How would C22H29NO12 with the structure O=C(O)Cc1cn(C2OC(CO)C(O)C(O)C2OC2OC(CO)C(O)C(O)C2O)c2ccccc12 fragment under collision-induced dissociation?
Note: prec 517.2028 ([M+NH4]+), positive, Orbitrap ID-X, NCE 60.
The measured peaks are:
69.0332 / 26 C4H5O+, 85.0281 / 178 C4H5O2+, 97.0282 / 42 C5H5O2+, 130.0650 / 999 C9H8N+,
144.0807 / 72 C10H10N+, 172.0757 / 147 C11H10NO+, 176.0706 / 135 C10H10NO2+, 188.0707 / 24 C11H10NO2+
